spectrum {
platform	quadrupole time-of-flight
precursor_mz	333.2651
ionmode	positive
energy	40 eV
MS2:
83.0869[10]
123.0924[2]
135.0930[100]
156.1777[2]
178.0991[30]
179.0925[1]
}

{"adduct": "[M+NH4]+", "formula": "C19H29N3O", "smiles": "CC(=O)N1CCN(Cc2ccc(NC(C)CC3CC3)cc2)CC1", "name": "1-[4-({4-[(1-cyclopropylpropan-2-yl)amino]phenyl}methyl)piperazin-1-yl]ethan-1-one"}
